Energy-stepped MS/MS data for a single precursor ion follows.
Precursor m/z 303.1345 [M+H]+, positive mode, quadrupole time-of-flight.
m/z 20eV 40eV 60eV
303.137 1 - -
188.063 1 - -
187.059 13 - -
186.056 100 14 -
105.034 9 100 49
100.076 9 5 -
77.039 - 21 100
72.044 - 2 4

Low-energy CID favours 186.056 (C11H8NO2+), whereas high-energy CID favours 77.039 (C6H5+).
Neutral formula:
C16H18N2O4
Structure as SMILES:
Cc1noc(-c2ccccc2)c1C(=O)OCCC(=O)N(C)C
